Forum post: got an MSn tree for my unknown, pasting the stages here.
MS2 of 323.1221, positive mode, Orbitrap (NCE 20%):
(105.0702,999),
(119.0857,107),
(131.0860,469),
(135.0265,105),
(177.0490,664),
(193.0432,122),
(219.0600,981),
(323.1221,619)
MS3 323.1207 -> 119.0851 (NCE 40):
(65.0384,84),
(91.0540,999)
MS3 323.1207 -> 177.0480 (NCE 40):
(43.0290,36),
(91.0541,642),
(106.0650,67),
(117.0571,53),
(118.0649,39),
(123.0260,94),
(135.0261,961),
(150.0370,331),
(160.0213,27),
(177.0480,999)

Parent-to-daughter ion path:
C19H19N2OS+ -(C10H8N2OS)-> C9H11+
C19H19N2OS+ -(C10H10O)-> C9H9N2S+
Q: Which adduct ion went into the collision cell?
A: [M+H]+
Q: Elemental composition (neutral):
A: C19H18N2OS
Q: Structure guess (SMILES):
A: c1ccccc1C(C)CC=NNC(=O)c1csc2ccccc12
